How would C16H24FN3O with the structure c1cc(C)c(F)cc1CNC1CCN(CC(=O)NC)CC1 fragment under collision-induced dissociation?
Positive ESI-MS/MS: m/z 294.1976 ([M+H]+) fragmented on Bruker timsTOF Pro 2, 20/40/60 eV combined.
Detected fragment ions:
strong (>30%): 96.0816 [C6H10N+] 155.1183 [C8H15N2O+] 294.1979 [C16H25FN3O+]
medium (5-30%): 84.0818 [C5H10N+] 101.0718 [C4H9N2O+] 123.0610 [C8H8F+] 124.0765 [C7H10NO+]
